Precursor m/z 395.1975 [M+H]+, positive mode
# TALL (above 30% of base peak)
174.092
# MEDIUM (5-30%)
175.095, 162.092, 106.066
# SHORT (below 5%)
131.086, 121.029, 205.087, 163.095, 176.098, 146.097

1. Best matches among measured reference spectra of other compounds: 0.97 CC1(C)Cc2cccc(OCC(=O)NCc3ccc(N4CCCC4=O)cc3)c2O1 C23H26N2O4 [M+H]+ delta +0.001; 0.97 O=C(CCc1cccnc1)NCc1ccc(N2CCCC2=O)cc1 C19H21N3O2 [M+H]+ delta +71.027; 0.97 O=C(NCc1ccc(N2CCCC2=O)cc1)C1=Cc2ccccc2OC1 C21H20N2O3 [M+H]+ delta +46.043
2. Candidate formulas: C10H25F3N8O5 (+0.6 ppm), C23H26N2O4 (+2.5 ppm), C10H26ClF3N10O (-7.5 ppm), C17H31ClN2O6 (+8.0 ppm); 88 CHNOPSFCl formulas within 10 ppm
3. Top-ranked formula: C23H26N2O4
4. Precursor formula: C23H27N2O4+
5. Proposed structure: O=C(NCc1ccc(N2CCCC2=O)cc1)c1ccc(OCC2CCCO2)cc1
6. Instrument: Bruker timsTOF Pro 2
7. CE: 40 eV
8. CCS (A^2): 211.4
